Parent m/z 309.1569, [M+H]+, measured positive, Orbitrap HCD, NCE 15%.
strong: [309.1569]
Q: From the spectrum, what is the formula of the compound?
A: C15H16N8
